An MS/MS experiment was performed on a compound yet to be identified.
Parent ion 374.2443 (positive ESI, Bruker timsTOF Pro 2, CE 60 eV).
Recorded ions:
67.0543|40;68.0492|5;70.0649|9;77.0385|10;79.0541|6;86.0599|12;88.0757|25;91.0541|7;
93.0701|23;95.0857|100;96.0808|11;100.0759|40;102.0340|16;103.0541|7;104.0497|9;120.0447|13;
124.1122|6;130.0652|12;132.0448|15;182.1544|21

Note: [M+H]+ assumed; M = 374.2443 - 1.0073 = 373.2370 Da.
Of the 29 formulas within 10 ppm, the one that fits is C21H31N3O3 (+1.3 ppm, RDBE 8).
Product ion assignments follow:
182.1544 C11H20NO+, loss of C10H12N2O2
132.0448 C8H6NO+, loss of C13H26N2O2
120.0447 C7H6NO+, loss of C14H26N2O2
102.0340 C7H4N+, loss of C14H28N2O3
100.0759 C5H10NO+, loss of C16H22N2O2; methylene-morpholinium
95.0857 C7H11+, loss of C14H21N3O3
93.0701 C7H9+, loss of C14H23N3O3
88.0757 C4H10NO+, loss of C17H22N2O2
67.0543 C5H7+, loss of C16H25N3O3
Substructure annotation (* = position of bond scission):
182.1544 *CC1(N2CCOCC2)CCCCC1
132.0448 *COc1ccc(C#N)cc1
120.0447 *Oc1ccc(C#N)cc1
102.0340 *c1ccc(C#N)cc1
Spectrum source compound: c1cc(OCC(O)CNCC2(N3CCOCC3)CCCCC2)ccc1C#N, C21H31N3O3.
